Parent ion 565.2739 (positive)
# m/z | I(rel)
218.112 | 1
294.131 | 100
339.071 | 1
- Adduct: [2M+Na]+
- Molecular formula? C13H21NO5
- Ion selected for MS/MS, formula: C26H42N2NaO10+
- Detected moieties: carboxylic acid; amide; methoxy; pyrrolidine
- Canonical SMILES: COC1(C(=O)O)CCN(C(=O)CCC2CCCO2)C1
- Instrument: Bruker timsTOF Pro 2
- Which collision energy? 40 eV
- Collision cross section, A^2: 223.0
